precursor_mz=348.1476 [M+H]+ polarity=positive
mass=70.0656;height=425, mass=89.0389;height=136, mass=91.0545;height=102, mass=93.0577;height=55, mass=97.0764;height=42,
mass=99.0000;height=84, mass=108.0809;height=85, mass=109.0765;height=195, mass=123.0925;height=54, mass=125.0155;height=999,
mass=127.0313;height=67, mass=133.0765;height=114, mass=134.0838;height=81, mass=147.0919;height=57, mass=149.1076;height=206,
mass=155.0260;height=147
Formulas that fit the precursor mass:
C18H22ClN3O2 (+0.8 ppm), C11H24F2N3O5P (-5.3 ppm), C11H21N7O4S (+7.9 ppm); 64 CHNOPSFCl formulas within 10 ppm
Which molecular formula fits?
C18H22ClN3O2
Which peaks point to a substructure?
125.0155 = chlorobenzyl; 91.0545 = benzyl/tropylium; 70.0656 = pyrrolinium (proline/pyrrolidine immonium)
How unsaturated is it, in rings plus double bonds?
9
Report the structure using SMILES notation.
COc1cccc(Cl)c1CC(=O)N1CCCC1c1cnn(C)c1C
Which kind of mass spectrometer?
Bruker timsTOF Pro 2
Which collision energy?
60 eV
CCS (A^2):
179.1
